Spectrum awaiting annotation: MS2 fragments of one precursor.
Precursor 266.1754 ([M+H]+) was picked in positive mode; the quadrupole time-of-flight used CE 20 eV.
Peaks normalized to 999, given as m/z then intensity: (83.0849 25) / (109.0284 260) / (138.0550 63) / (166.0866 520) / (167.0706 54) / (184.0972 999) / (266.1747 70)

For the [M+H]+ case the neutral comes to 266.1754 - 1.0073 = 265.1681 Da.
Got 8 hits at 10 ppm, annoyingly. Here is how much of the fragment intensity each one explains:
C15H23NO3 +1.2 ppm, 100%
C8H23N7OS -1.3 ppm, 86%
C13H25F2NS +2.1 ppm, 56%
C10H24ClN5O +4.5 ppm, 45%
Best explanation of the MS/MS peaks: C15H23NO3 (+1.2 ppm, RDBE 5).
Sub-formulas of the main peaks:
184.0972 C9H14NO3+, loss of C6H10
167.0706 C9H11O3+, loss of C6H13N
166.0866 C9H12NO2+, loss of C6H12O
138.0550 C7H8NO2+, loss of C8H16O
109.0284 C6H5O2+, loss of C9H19NO
Structural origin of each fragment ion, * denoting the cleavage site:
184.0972 *N(CCCO)C(=O)c1occc1C
166.0866 *CCCN(*)C(=O)c1occc1C
138.0550 *CN(*)C(=O)c1occc1C
109.0284 *C(=O)c1occc1C
The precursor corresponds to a C15H23NO3 species with structure C1CCCC(N(CCCO)C(=O)c2occc2C)C1.
